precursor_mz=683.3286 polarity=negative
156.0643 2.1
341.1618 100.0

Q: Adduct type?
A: [2M-H]-
Q: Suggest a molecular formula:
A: C18H22N4O3
Q: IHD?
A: 10
Q: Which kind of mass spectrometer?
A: Bruker timsTOF Pro 2
Q: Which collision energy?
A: 40 eV
Q: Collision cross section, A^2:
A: 267.9
